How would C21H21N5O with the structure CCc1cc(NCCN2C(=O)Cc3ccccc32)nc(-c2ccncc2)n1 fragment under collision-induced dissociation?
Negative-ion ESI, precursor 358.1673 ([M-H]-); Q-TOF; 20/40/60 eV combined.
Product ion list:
358.168 999 C21H20N5O-
199.100 595 C11H11N4-
132.046 359 C8H6NO-
184.076 89
116.051 59 C8H6N-
158.061 39 C10H8NO-
Collision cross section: 197.5
